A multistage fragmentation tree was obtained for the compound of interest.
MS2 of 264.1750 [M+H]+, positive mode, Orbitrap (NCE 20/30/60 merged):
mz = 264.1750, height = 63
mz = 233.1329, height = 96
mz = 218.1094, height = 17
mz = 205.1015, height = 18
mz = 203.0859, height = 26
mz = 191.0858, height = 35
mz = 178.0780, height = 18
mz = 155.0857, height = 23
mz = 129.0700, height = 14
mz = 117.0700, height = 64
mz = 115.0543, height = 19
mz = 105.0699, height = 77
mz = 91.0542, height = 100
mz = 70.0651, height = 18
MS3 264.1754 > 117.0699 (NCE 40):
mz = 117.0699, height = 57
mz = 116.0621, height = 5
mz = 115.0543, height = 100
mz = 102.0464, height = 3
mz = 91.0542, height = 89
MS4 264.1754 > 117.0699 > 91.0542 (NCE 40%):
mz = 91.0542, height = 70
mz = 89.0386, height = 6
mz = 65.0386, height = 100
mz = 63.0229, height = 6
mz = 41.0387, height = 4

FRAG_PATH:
C19H22N+ -(C10H13N)-> C9H9+ -(C2H2)-> C7H7+
What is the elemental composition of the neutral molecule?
C19H21N
Compound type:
Benzenoids / Dibenzocycloheptenes
Structure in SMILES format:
CNCCC=C1c2ccccc2CCc2ccccc21
Name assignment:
nortriptyline
